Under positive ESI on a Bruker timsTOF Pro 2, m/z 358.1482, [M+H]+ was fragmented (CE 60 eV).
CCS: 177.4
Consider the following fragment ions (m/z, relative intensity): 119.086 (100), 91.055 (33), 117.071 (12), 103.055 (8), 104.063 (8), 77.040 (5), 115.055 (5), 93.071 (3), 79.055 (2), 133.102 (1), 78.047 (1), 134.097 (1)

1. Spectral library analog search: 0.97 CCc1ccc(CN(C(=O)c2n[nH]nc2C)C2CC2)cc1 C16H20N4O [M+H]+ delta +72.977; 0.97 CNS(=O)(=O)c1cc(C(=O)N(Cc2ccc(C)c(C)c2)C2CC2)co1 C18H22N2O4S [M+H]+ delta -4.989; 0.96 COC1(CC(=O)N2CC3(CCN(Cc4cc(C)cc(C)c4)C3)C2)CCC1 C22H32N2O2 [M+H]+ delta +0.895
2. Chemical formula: C20H23NO3S
3. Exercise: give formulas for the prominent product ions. 119.086 C9H11+; 117.071 C9H9+; 91.055 C7H7+
4. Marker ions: 91.055 = benzyl/tropylium, 77.040 = phenyl
5. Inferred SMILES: Cc1ccc(C)c(CS(=O)(=O)CC(=O)N2CCc3ccccc3C2)c1
